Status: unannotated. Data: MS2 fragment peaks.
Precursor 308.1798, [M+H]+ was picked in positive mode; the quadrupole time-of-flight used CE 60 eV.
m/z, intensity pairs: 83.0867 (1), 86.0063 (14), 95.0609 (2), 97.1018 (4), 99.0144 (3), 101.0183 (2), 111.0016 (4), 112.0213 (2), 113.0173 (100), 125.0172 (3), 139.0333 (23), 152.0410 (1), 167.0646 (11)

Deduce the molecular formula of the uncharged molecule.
C16H25N3OS
Structure, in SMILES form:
C1CCCC(CC(=O)NC2CCN(c3nccs3)CC2)C1
